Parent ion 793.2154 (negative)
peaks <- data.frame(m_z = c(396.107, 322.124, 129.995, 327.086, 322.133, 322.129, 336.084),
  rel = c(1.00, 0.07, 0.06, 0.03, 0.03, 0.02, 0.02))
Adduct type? [2M-H]-
Top-ranked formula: C17H23N3O4S2
Give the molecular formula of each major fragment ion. 129.995 C4H4NO2S-
Candidate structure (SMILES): CC1CCN(S(=O)(=O)c2ccc(NC(=O)CN3CSCC3=O)cc2)CC1
MS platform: Bruker timsTOF Pro 2
CE: 20/40/60 eV combined
CCS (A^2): 268.8
